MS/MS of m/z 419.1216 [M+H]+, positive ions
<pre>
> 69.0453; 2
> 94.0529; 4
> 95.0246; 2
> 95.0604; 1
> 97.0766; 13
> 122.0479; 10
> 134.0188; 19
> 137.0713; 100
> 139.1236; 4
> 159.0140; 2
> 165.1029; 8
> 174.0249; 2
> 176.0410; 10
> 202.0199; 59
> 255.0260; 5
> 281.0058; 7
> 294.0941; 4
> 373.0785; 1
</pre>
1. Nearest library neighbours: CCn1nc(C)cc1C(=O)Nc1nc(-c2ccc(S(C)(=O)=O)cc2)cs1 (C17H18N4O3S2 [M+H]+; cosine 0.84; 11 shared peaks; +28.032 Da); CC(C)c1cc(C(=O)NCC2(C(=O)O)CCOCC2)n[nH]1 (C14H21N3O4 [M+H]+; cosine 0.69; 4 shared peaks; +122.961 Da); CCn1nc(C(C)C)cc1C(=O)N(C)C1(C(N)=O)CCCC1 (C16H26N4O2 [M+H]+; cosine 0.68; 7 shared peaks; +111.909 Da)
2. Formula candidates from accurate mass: C12H24Cl2N6O6 (+2.1 ppm), C19H22N4O3S2 (+2.4 ppm), C14H24ClFN2O9 (-2.7 ppm); 231 CHNOPSFCl formulas within 10 ppm
3. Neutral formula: C19H22N4O3S2
4. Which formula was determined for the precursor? C19H23N4O3S2+
5. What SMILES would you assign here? CCn1nc(C(C)C)cc1C(=O)Nc1nc(-c2ccc(S(C)(=O)=O)cc2)cs1
6. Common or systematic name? 1-ethyl-N-[4-(4-methanesulfonylphenyl)-1,3-thiazol-2-yl]-3-(propan-2-yl)-1H-pyrazole-5-carboxamide
7. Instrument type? Bruker timsTOF Pro 2
8. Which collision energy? 60 eV
9. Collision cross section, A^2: 212.2
